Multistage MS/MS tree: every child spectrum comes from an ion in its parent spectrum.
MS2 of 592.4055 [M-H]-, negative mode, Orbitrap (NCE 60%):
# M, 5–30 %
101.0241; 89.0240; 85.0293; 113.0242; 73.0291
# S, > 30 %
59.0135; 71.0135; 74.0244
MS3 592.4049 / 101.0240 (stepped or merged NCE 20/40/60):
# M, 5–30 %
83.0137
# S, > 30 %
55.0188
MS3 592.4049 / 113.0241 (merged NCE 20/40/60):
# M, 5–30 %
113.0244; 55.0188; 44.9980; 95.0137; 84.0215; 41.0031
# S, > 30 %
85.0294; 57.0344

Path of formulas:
C30H58NO10-, minus C26H53NO7 gives C4H5O3-
C30H58NO10-, minus C25H53NO7 gives C5H5O3-
formula: C30H59NO10
smiles: CC(O)C(CCCCCCCCCCCCCCCCC(O)C(C)NCC(=O)O)OC1OC(CO)C(O)C(O)C1O
